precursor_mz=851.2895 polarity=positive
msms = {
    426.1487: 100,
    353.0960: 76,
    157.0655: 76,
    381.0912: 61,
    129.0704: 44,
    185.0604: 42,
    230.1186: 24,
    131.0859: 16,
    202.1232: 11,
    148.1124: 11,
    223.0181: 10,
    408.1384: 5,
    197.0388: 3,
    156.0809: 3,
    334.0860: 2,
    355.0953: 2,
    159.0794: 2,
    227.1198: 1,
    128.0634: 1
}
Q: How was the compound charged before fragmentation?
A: [2M+H]+
Q: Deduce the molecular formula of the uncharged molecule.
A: C22H23N3O4S
Q: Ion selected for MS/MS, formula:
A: C44H47N6O8S2+
Q: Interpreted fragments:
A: 202.1232 C13H16NO+; 157.0655 C11H9O+; 148.1124 C10H14N+; 131.0859 C10H11+; 129.0704 C10H9+
Q: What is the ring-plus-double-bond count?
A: 13
Q: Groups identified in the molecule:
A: lactam, sulfone, benzene ring
Q: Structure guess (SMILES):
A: CCN1C(=O)CC(c2nc(-c3ccc(S(C)(=O)=O)cc3)no2)C1c1cccc(C)c1
Q: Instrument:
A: Bruker timsTOF Pro 2
Q: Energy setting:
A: 60 eV
Q: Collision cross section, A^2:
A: 293.0
